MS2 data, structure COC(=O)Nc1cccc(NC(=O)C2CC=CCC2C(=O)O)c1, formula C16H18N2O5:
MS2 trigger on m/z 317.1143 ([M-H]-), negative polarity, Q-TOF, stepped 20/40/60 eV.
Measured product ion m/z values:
strong (>30%): 106.054 [C6H6N2-] 133.041 [C7H5N2O-] 151.040 [C8H7O3-] 165.068 [C8H9N2O2-] 241.099 [C14H13N2O2-] 285.089 [C15H13N2O4-]
medium (5-30%): 107.051 [C7H7O-] 159.020 [C8H3N2O2-] 267.077 [C15H11N2O3-] 273.125 [C15H17N2O3-] 299.105 [C16H15N2O4-] 317.115 [C16H17N2O5-]
weak (<5%): 79.055 [C6H7-]
CCS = 180.6
